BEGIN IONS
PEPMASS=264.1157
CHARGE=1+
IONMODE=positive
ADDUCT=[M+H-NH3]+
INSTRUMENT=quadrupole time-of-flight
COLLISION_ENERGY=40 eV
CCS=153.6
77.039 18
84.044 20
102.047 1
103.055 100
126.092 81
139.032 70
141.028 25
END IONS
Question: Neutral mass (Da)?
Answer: 280.1342
Question: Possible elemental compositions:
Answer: C10H18F2N4O3 (+1.0 ppm), C15H21ClN2O (+2.6 ppm), C10H21FN4O2S (-7.0 ppm), C10H18F6N2 (-8.7 ppm), C12H25ClN2OS (-9.4 ppm); 21 CHNOPSFCl formulas within 10 ppm
Question: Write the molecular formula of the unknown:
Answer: C15H21ClN2O
Question: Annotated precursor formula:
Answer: C15H19ClNO+
Question: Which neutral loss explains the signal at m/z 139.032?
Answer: C7H11NO
Question: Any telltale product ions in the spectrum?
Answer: 77.039 = phenyl
Question: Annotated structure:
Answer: NCCCC(=O)N(C1CC1)C(C)c1ccccc1Cl
Question: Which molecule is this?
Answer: 4-amino-N-[1-(2-chlorophenyl)ethyl]-N-cyclopropylbutanamide
